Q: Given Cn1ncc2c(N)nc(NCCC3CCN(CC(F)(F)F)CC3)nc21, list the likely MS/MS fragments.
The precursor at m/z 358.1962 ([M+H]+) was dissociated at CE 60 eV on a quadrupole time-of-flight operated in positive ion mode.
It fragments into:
s (above 30% of base peak): 92.031 [C3H4F2N+] / 110.022 [C3H3F3N+] / 112.037 [C3H5F3N+] / 126.053 [C4H7F3N+] / 138.053 [C5H7F3N+] / 148.062 [C6H6N5+] / 165.089 [C8H12F3+] / 166.085 [C7H11F3N+] / 177.089 [C9H12F3+] / 194.116 [C9H15F3N+]
m (5-30%): 123.067 / 164.076
